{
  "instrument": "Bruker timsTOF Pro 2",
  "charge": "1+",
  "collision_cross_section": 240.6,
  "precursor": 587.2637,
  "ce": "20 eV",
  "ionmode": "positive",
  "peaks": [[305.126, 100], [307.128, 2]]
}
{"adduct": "[2M+Na]+", "formula": "C17H18N2O2", "fragments": "305.126 C17H18N2NaO2+", "rdbe": "10"}
